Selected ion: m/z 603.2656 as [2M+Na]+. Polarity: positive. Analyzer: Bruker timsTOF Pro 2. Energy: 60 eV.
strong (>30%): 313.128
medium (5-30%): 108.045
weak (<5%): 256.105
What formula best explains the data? C14H18N4O3. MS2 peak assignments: 313.128 C14H18N4NaO3+, 108.045 C6H6NO+. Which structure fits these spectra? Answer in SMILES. COC1CC(c2nnc(C)o2)N(C(=O)c2cc[nH]c2C)C1. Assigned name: 2-[(2R,4S)-4-methoxy-1-(2-methyl-1H-pyrrole-3-carbonyl)pyrrolidin-2-yl]-5-methyl-1,3,4-oxadiazole.
